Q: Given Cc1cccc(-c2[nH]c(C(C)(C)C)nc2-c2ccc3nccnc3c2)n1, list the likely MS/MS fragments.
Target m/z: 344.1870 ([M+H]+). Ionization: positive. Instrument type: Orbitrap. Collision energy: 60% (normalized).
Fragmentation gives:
344.188 = 27 C21H22N5+
329.165 = 19 C20H19N5+
328.157 = 100 C20H18N5+
314.141 = 27 C19H16N5+
288.126 = 65 C17H14N5+
261.114 = 85
234.103 = 32 C15H12N3+
219.079 = 5 C14H9N3+
207.092 = 7
170.071 = 4
133.076 = 18
124.076 = 23
110.060 = 6
106.065 = 5 C7H8N+
92.049 = 5 C6H6N+
57.070 = 15 C4H9+
